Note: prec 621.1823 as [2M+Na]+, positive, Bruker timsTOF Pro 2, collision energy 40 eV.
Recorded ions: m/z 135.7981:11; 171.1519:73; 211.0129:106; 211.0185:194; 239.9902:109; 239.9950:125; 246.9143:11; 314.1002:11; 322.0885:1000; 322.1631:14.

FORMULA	C14H15F2NO4
